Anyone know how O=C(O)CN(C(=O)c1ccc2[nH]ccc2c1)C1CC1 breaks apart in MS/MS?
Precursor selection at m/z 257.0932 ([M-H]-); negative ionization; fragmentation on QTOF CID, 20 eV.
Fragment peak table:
pic 213.103 / 1000
pic 257.093 / 493
pic 211.088 / 216
pic 114.056 / 196
pic 158.060 / 156
pic 173.072 / 103
pic 186.093 / 89
pic 195.092 / 88
pic 144.046 / 80
pic 116.050 / 73
pic 170.049 / 29
pic 171.054 / 20
Ion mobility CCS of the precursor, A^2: 240.9
